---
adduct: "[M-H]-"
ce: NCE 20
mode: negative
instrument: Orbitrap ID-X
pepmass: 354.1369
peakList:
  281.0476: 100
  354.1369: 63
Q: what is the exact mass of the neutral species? 355.1451
Which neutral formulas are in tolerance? C19H22N3O2P (-2.2 ppm), C15H27F2NO2S2 (-2.7 ppm), C20H22ClN3O (-2.7 ppm); 29 CHNOPSFCl formulas within 5 ppm
Composition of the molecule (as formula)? C20H22ClN3O
Interpreted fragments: 281.0476 C16H10ClN2O-
Annotated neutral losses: C4H11N (diethylamine) to 281.0476
Q: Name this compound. amodiaquine
Structure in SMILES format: CCN(CC)Cc1cc(Nc2ccnc3cc(Cl)ccc23)ccc1O
